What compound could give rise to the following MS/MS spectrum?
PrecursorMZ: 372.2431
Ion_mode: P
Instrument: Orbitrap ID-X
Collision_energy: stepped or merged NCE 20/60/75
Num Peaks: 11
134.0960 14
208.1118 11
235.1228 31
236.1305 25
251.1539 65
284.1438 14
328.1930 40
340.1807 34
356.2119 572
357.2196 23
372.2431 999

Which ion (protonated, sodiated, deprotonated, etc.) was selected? [M]+
What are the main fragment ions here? 356.2119 C24H26N3+; 328.1930 C23H24N2+; 251.1539 C17H19N2+; 235.1228 C16H15N2+
Looking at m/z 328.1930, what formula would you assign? C23H24N2+
What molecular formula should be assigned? C25H30N3+
Present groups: aniline nitrogen, benzene ring
Assigned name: Gentian violet cation
Can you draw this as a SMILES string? CN(C)c1ccc(C(=C2C=CC(=[N+](C)C)C=C2)c2ccc(N(C)C)cc2)cc1
